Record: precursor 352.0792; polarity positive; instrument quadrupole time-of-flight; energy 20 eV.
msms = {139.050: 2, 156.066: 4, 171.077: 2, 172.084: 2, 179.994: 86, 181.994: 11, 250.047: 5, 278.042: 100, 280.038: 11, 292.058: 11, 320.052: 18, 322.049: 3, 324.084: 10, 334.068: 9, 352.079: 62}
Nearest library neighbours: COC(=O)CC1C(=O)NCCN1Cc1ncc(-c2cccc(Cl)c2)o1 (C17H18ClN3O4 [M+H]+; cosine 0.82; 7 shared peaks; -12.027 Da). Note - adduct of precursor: [M+H]+. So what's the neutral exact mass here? 351.0711. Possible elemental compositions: C15H17N3O3S2 (+2.3 ppm), C17H16Cl2FN3 (+4.0 ppm), C13H14FN7S2 (-4.8 ppm), C23H10FNO2 (+6.7 ppm); 108 CHNOPSFCl formulas within 10 ppm. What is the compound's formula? C15H17N3O3S2. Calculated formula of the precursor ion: C15H18N3O3S2+. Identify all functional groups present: ester; lactam; methoxy; tertiary amine; piperazine; thiophene; thiazole. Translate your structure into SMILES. O(C)C(=O)CC1C(=O)NCCN1Cc1csc(-c2ccsc2)n1.
